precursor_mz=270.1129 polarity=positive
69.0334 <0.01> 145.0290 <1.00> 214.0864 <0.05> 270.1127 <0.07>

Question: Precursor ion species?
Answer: [M+H-H2O]+
Question: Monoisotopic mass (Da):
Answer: 287.1158
Question: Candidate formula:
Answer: C16H17NO4
Question: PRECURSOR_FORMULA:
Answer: C16H16NO3+
Question: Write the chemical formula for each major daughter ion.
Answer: 214.0864 C13H12NO2+, 145.0290 C9H5O2+
Question: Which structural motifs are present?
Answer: carboxylic acid; amide; benzene ring; furan
Question: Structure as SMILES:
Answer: CC(CN(C(=O)c1coc2ccccc12)C1CC1)C(=O)O
Question: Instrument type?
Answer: Bruker timsTOF Pro 2
Question: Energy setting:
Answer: 20 eV
Question: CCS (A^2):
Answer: 158.0
